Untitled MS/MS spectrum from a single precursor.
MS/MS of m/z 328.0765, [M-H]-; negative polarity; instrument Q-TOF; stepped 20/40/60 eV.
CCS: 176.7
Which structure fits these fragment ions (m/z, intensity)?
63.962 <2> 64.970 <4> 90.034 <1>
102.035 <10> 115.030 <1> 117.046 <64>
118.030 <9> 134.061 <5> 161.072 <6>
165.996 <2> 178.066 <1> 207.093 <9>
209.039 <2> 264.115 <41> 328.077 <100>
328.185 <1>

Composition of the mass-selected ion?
C16H14N3O3S-
m/z 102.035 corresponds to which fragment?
C7H4N-
Anyone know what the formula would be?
C16H15N3O3S
Which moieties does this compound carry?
amide; nitrile; sulfonamide; benzene ring
Elucidated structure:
CNC(=O)c1cccc(CNS(=O)(=O)c2ccc(C#N)cc2)c1
Molecule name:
3-[(4-cyanobenzenesulfonamido)methyl]-N-methylbenzamide
